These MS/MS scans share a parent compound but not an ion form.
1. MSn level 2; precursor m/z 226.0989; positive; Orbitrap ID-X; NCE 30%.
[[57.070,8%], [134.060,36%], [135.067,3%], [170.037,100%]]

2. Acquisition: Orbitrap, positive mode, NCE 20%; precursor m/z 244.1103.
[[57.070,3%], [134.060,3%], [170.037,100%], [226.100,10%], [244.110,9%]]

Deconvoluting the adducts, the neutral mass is 243.1022 from 226.0989 as [M+H-H2O]+, 243.1030 from 244.1103 as [M+H]+.
What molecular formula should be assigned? C12H18ClNO2
Which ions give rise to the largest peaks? from the [M+H]+ precursor, 226.100 C12H17ClNO+; 170.037 C8H9ClNO+; 134.060 C8H8NO+
What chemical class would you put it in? Benzenoids > Phenols > Halophenols
Propose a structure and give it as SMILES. CC(C)(C)NCC(O)c1ccc(O)cc1Cl
Proposed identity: Hoku-81
